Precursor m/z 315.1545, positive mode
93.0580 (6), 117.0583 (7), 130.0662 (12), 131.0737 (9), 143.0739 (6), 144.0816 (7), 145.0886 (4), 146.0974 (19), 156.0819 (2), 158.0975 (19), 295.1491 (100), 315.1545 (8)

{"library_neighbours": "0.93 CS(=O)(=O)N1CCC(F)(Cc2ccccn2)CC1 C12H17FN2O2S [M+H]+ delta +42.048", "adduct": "[M+H]+", "formula": "C15H23FN2O2S", "fragments": "295.1491 C15H23N2O2S+, 145.0886 C10H11N+", "smiles": "CC(C)CS(=O)(=O)N1CCC(F)(Cc2ccccn2)CC1", "name": "2-{[4-fluoro-1-(2-methylpropanesulfonyl)piperidin-4-yl]methyl}pyridine", "instrument": "Bruker timsTOF Pro 2", "collision_energy": "20/40/60 eV combined"}
